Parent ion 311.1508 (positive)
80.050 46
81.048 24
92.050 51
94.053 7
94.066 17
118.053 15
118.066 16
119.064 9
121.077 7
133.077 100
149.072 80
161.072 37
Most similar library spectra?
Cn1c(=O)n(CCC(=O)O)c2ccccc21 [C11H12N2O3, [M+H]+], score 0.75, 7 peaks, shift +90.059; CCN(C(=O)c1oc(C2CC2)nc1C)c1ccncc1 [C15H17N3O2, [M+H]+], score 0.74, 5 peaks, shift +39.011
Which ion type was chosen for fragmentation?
[M+H]+
Assigned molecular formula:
C17H18N4O2
What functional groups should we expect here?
amide; lactam; benzene ring; pyrazole
Proper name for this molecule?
4-(3-cyclopropyl-1-methyl-1H-pyrazole-5-carbonyl)-1-methyl-1,2,3,4-tetrahydroquinoxalin-2-one
Structure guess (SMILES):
CN1C(=O)CN(C(=O)c2cc(C3CC3)nn2C)c2ccccc21
Instrument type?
Bruker timsTOF Pro 2
Collision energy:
60 eV
CCS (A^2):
175.0
